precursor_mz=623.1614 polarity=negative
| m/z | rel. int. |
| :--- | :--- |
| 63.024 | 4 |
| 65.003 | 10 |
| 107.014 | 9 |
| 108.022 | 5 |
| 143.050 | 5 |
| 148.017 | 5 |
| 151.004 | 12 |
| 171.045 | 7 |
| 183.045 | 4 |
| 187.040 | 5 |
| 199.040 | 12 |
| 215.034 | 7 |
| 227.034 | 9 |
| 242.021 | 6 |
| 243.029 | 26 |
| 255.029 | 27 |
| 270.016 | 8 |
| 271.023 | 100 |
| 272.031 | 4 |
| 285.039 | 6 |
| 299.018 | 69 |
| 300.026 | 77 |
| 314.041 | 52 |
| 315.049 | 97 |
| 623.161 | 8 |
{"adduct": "[M-H]-", "neutral_mass": "624.1690", "formula": "C28H32O16", "precursor_ion": "C28H31O16-", "fragments": "315.049 C16H11O7-, 314.041 C16H10O7-, 300.026 C15H8O7-, 299.018 C15H7O7-, 271.023 C14H7O6-", "diagnostic_ions": "151.004 = flavonoid A-ring RDA ion (1,3A-)", "class": "Phenylpropanoids and polyketides > Flavonoids > Flavonoid glycosides", "smiles": "c1(=O)c(OC2OC(COC3OC(C)C(O)C(O)C3O)C(O)C(O)C2O)c(-c2ccc(O)c(OC)c2)oc2cc(O)cc(O)c12", "reported_from": "Calendula officinalis, Ginkgo biloba, Artemisia capillaris and others", "instrument": "Orbitrap ID-X, MSn scans merged into one pseudo-MS2", "collision_energy": "NCE 20/40/45/60 merged"}
